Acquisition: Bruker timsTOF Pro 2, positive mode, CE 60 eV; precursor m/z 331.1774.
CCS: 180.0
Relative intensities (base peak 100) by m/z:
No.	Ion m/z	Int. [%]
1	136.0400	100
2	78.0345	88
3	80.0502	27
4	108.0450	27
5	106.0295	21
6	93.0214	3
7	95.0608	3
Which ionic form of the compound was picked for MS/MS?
[M+H]+
Which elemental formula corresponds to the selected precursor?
C17H23N4O3+
Main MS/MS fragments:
136.0400 C7H6NO2+, 108.0450 C6H6NO+, 106.0295 C6H4NO+, 80.0502 C5H6N+, 78.0345 C5H4N+
Lost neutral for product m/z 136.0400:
C10H17N3O
Elemental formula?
C17H22N4O3
Inferred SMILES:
COCC1CN(C(=O)c2cccnc2OC)CC1c1cnn(C)c1
Putative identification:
2-methoxy-3-[(3S,4R)-3-(methoxymethyl)-4-(1-methyl-1H-pyrazol-4-yl)pyrrolidine-1-carbonyl]pyridine
